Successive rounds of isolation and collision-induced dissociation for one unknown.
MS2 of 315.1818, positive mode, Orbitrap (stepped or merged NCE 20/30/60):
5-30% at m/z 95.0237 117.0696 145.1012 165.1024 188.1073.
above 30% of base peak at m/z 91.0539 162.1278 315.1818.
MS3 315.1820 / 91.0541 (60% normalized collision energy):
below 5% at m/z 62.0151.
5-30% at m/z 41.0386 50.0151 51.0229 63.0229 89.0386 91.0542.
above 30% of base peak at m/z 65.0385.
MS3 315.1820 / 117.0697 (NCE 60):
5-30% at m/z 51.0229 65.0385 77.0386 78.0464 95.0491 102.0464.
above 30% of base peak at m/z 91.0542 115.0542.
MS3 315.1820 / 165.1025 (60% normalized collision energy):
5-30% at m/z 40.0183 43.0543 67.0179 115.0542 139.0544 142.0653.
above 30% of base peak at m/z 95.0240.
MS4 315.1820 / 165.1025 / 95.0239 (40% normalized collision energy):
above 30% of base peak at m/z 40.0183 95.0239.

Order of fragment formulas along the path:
C17H23N4O2+, minus C10H16N4O2 gives C7H7+
C17H23N4O2+, minus C8H14N4O2 gives C9H9+
Q: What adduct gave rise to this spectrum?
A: [M+H]+
Q: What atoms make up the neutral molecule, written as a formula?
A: C17H22N4O2
Q: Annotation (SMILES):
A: c1(NC(=O)N2CCC(Cc3ccccc3)C2)cn(C)nc1OC
